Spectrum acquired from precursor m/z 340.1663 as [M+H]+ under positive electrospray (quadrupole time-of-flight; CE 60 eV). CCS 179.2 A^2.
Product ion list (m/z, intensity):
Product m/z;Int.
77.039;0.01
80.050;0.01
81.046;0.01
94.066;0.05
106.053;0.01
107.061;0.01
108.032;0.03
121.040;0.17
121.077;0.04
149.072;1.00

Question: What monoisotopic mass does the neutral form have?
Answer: 339.1583
Question: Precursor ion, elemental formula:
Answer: C19H22N3O3+
Question: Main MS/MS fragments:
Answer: 149.072 C8H9N2O+, 121.077 C7H9N2+, 121.040 C6H5N2O+
Question: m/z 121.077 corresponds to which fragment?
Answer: C7H9N2+
Question: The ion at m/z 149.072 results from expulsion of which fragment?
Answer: C11H13NO2
Question: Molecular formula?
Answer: C19H21N3O3
Question: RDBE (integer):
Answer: 11
Question: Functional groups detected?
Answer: ester; amide; methoxy; benzene ring; pyrazole
Question: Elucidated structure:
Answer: c1cccc2c1CN(C(=O)c1cnn3c1CCCC3)C(C(=O)OC)C2
